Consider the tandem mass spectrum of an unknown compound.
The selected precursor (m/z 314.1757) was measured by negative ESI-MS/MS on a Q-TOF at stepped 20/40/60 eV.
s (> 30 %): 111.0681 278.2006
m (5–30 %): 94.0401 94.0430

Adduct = [M+Cl]-
Formula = C14H25N5O
Smiles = C1CCC(CCC(C)NC(=O)NC(C)c2nc[nH]n2)C1
